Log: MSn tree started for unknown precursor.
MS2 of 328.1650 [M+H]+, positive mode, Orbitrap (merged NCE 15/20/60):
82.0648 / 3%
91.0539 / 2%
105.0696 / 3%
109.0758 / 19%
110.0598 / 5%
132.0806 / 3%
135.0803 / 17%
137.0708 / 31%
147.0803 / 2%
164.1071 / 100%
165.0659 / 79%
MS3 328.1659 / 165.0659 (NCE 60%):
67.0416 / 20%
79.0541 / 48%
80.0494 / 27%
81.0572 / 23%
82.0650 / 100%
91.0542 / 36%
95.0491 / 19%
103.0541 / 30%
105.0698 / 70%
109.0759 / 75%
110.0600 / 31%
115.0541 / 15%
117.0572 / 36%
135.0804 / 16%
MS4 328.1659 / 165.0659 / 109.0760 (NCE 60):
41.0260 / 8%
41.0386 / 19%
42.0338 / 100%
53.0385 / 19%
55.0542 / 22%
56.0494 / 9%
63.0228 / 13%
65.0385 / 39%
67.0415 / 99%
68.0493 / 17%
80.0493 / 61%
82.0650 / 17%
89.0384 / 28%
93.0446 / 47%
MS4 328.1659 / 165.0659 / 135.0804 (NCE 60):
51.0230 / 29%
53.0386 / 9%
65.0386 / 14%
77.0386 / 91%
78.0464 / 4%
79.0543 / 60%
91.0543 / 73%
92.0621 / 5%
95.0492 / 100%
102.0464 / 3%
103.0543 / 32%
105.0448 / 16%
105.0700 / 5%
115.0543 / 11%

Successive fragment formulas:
C18H22N3O3+, minus C10H13NO gives C8H9N2O2+, minus C2O2 gives C6H9N2+
Formula	C18H21N3O3
Smiles	O=c1c(NC(=O)N2CCc3c(cccc3OC)C2)c(C)ccn1C
